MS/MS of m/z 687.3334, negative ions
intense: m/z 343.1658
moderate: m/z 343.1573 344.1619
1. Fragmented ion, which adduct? [2M-H]-
2. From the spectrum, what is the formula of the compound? C17H23F3N2O2
3. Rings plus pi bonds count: 6
4. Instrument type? Bruker timsTOF Pro 2
5. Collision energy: 20 eV
6. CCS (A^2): 259.1
